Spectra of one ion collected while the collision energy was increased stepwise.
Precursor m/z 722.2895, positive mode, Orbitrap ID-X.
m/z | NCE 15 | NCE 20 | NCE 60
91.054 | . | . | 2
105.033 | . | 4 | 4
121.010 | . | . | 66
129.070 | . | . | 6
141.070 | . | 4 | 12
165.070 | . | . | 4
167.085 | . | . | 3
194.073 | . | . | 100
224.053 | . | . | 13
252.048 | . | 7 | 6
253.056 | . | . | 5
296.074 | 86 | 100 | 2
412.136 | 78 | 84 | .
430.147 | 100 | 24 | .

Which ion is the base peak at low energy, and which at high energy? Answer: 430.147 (C26H24NO3S+) and 194.073 (C14H10O+), respectively.
Question: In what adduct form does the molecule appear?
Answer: [M+H]+
Question: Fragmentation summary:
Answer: 430.147 C26H24NO3S+, 412.136 C26H22NO2S+, 296.074 C17H14NO2S+, 224.053 C14H10NS+, 194.073 C14H10O+, 141.070 C11H9+
Question: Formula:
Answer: C41H43N3O7S
Question: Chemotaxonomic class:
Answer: Azoles / Oxazoles
Question: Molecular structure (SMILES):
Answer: O=C(CCCCCCC(=O)Nc1ccc(C2OC(CSc3nc(-c4ccccc4)c(-c4ccccc4)o3)CC(c3ccc(CO)cc3)O2)cc1)NO
Question: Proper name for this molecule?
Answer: Tubacin
